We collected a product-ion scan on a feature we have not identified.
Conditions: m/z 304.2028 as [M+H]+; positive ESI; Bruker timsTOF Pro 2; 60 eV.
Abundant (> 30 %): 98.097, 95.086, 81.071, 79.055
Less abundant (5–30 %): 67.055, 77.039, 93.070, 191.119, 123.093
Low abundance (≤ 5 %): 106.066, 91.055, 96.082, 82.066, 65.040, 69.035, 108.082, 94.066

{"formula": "C17H25N3O2", "smiles": "CC(=O)NC1(c2noc(C3(C)CC=CCC3)n2)CCCCC1"}
